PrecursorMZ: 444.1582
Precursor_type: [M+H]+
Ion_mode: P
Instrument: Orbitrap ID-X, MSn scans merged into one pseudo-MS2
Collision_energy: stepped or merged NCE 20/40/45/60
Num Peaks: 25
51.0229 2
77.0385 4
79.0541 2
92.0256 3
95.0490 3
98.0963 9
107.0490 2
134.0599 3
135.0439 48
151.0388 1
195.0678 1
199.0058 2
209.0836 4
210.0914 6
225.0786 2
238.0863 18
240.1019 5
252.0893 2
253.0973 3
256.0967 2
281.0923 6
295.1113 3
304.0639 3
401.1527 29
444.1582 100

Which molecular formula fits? C22H25N3O5S. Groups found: methoxy; sulfonamide; benzene ring. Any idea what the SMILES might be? COc1ccccc1-c1nnc(-c2ccc(OC)c(S(=O)(=O)N3CCCCCC3)c2)o1. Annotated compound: 1-{2-METHOXY-5-[5-(2-METHOXYPHENYL)-1,3,4-OXADIAZOL-2-YL]BENZENESULFONYL}AZEPANE.
